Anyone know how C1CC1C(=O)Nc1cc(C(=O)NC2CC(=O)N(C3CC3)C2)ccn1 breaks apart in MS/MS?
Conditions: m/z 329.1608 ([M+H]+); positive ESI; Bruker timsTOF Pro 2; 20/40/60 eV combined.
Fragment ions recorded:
{68.050 [0.05] [C4H6N+]; 69.034 [0.04] [C4H5O+]; 96.045 [0.02] [C5H6NO+]; 96.082 [0.46] [C6H10N+]; 121.040 [0.05] [C6H5N2O+]; 124.076 [1.00] [C7H10NO+]; 134.072 [0.05] [C7H8N3+]; 138.067 [0.19] [C6H8N3O+]; 188.082 [0.03] [C10H10N3O+]; 189.067 [0.06] [C10H9N2O2+]; 206.093 [0.24] [C10H12N3O2+]; 230.093 [0.02] [C12H12N3O2+]; 261.135 [0.33] [C13H17N4O2+]; 311.151 [0.04] [C17H19N4O2+]; 329.162 [0.67] [C17H21N4O3+]}
